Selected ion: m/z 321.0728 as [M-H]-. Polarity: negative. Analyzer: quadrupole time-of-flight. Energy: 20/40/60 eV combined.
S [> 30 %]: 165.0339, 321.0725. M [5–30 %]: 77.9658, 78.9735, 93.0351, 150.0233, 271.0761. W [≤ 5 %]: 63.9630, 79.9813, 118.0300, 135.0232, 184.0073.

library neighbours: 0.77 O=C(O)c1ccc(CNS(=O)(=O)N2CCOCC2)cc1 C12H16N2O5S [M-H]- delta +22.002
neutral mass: 322.0799
candidate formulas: C12H16F2N2O4S (+0.6 ppm), C10H21F2O5PS (-4.5 ppm), C12H13F3N2O5 (+7.5 ppm), C10H10N8O5 (+8.3 ppm); 89 CHNOPSFCl formulas within 10 ppm
formula: C12H16F2N2O4S
rdbe: 5
groups: sulfonamide, benzene ring, morpholine
smiles: O=S(=O)(NCc1ccccc1OC(F)F)N1CCOCC1
